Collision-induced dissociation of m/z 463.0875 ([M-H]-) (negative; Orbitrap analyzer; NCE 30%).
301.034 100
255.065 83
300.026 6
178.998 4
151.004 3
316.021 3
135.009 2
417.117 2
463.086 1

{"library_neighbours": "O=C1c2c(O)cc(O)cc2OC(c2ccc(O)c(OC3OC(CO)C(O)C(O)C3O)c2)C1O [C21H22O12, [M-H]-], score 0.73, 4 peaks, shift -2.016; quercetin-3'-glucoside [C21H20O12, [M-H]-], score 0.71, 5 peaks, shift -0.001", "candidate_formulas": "C21H19F3N4OS2 (-1.0 ppm), C21H20O12 (-1.5 ppm), C10H21F5N6O5S2 (+2.7 ppm); 208 CHNOPSFCl formulas within 5 ppm", "formula": "C21H20O12", "smiles": "O=c1c(O)c(-c2ccc(OC3OC(CO)C(O)C(O)C3O)c(O)c2)oc2cc(O)cc(O)c12", "name": "Spiraeoside", "reported_from": "Allium cepa, Filipendula ulmaria and 5 more"}
